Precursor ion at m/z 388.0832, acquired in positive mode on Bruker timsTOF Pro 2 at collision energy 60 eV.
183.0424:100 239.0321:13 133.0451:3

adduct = [M+H]+
formula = C17H16F3NO4S
fragments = 183.0424 C10H6F3+
smiles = c1ccc(C(F)(F)F)cc1-c1ccc(C(=O)NC2(C)CCS(=O)(=O)C2)o1
